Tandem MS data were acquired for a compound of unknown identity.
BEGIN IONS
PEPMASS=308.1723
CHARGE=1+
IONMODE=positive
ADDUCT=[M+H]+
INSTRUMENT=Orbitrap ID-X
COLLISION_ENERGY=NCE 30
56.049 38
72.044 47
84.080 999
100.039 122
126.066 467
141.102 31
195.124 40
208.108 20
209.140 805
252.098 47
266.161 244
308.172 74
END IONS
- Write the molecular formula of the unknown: C14H21N5O3
- Structure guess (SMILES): COc1nccnc1NC1CCN(C(=O)CNC(C)=O)CC1
- What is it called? N-(2-{4-[(3-METHOXYPYRAZIN-2-YL)AMINO]PIPERIDIN-1-YL}-2-OXOETHYL)ACETAMIDE
